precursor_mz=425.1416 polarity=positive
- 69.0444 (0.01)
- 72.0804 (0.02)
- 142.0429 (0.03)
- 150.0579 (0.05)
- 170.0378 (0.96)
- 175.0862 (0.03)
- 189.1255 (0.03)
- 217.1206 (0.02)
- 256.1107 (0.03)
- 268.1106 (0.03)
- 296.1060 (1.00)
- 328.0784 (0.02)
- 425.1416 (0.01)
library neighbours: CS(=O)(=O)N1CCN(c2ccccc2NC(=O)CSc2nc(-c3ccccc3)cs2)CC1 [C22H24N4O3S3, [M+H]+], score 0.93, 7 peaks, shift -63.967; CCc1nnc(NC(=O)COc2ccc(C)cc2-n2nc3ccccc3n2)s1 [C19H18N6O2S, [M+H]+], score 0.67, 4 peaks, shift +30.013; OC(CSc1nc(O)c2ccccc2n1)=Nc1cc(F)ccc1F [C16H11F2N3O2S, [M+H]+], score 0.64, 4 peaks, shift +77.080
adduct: [M+H]+
formula: C17H24N6O3S2
rdbe: 9
smiles: Cc1nnc(SCC(=O)Nc2ccccc2N2CCN(S(C)(=O)=O)CC2)n1C
instrument: Orbitrap ID-X
collision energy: NCE 30
